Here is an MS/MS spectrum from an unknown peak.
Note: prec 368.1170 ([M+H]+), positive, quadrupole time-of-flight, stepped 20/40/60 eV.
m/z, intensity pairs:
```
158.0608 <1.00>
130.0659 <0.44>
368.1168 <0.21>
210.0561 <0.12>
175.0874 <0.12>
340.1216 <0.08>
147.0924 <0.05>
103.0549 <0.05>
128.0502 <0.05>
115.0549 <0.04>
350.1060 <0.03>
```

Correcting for [M+H]+, the parent compound comes out at 368.1170 - 1.0073 = 367.1097 Da.
Elemental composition C20H18ClN3O2 (+2.6 ppm, RDBE 13), picked from 109 formulas within 10 ppm.
MS2 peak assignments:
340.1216 C19H19ClN3O+, loss of carbon monoxide (CO)
210.0561 C13H8NO2+, loss of C7H11ClN2
175.0874 C10H11N2O+, loss of C10H8ClNO
158.0608 C10H8NO+, loss of C10H11ClN2O
130.0659 C9H8N+, loss of C11H11ClN2O2
Structural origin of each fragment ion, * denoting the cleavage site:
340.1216 *NCCN(Cc1cc2ccccc2[nH]c1=O)C(*)c1ccccc1Cl
175.0874 *c1ccccc1C1C(=O)NCCN1*
158.0608 *Cc1cc2ccccc2[nH]c1=O
So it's O=C1NCCN(Cc2cc3ccccc3[nH]c2=O)C1c1ccccc1Cl, which fits C20H18ClN3O2.
